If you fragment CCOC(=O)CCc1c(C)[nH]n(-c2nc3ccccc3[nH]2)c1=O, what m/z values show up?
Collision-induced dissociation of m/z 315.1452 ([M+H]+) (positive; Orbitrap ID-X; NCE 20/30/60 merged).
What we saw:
HIGH [over 30%]: m/z 315.1449,227.0928
MID [5 to 30%]: m/z 269.1033,210.0660,160.0503,158.0710,132.0554
LOW [up to 5%]: m/z 96.0442
